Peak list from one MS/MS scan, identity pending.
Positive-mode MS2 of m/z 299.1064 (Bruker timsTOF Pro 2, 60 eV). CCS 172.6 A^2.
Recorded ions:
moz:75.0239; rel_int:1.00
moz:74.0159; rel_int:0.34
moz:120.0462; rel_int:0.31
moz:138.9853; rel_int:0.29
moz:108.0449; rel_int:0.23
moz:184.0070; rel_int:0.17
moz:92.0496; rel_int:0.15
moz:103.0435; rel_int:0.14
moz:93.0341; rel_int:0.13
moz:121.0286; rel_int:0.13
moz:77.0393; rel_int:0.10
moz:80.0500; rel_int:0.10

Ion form [M+H]+; neutral M computed as 299.1064 - 1.0073 = 298.0991.
There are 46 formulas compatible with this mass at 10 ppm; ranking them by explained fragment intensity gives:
C13H18N2O4S +1.3 ppm, 100%
C12H16FN4O2P -1.2 ppm, 95%
C11H15FN6OS -7.0 ppm, 95%
Formula C13H18N2O4S matches the most product ion signal (+1.3 ppm, 6 rings plus double bonds).
Formulas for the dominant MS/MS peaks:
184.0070 C7H6NO3S+, loss of C6H13NO
138.9853 C6H3O2S+, loss of C7H16N2O2
108.0449 C6H6NO+, loss of C7H13NO3S
93.0341 C6H5O+, loss of C7H14N2O3S
92.0496 C6H6N+, loss of C7H13NO4S
80.0500 C5H6N+, loss of C8H13NO4S
77.0393 C6H5+, loss of C7H14N2O4S; phenyl
75.0239 C6H3+, loss of C7H16N2O4S
74.0159 C6H2+, loss of C7H17N2O4S
Our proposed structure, COCC(NC(=O)c1ccc(S(N)(=O)=O)cc1)C1CC1, matches the formula C13H18N2O4S.
